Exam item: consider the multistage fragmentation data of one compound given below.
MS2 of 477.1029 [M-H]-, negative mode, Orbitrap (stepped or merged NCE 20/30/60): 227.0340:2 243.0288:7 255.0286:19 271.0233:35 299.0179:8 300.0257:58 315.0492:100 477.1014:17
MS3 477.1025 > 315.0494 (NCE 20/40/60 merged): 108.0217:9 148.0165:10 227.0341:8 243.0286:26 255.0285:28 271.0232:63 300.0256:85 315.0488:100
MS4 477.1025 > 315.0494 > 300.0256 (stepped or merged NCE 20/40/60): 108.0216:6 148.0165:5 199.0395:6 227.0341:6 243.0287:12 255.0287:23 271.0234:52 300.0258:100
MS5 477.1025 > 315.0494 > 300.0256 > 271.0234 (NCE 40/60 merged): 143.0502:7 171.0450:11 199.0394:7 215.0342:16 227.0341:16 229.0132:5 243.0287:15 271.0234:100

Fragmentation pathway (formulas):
C22H21O12- -(C6H10O5)-> C16H11O7- -(CH3)-> C15H8O7- -(CHO)-> C14H7O6-
formula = C22H22O12
class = Phenylpropanoids and polyketides > Flavonoids > Flavonoid glycosides
smiles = COc1c(-c2ccc(O)c(OC3OC(CO)C(O)C(O)C3O)c2)oc2cc(O)cc(O)c2c1=O
